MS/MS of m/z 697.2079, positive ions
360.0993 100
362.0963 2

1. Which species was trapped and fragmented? [2M+Na]+
2. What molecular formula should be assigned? C15H19N3O4S
3. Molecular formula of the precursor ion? C30H38N6NaO8S2+
4. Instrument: Bruker timsTOF Pro 2
5. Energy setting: 20 eV
6. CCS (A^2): 244.3
